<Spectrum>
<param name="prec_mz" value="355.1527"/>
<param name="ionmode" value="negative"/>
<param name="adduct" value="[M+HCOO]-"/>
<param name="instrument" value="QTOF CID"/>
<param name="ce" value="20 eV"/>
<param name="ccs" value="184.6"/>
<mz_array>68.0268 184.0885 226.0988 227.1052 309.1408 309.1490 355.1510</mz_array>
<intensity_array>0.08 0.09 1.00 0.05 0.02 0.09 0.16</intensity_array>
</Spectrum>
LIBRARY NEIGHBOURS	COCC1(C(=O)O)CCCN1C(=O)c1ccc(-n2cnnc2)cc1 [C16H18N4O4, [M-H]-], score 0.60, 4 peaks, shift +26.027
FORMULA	C16H18N6O
FRAGMENTS	309.1490 C16H17N6O-; 226.0988 C13H12N3O-; 184.0885 C11H10N3-; 68.0268 C2H2N3-
SMILES	Cc1nc2ccccc2nc1N1CCC(O)(Cn2ccnn2)C1
NAME	1-(3-methylquinoxalin-2-yl)-3-[(1H-1,2,3-triazol-1-yl)methyl]pyrrolidin-3-ol
